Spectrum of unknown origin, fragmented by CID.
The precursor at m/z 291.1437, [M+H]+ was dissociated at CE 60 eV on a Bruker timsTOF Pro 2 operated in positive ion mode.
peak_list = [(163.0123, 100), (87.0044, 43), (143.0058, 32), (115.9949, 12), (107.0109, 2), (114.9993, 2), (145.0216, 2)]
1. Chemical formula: C12H17F3N4O
2. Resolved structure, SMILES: CC(C)n1ncc(C(=O)N2CCNCC2)c1C(F)(F)F
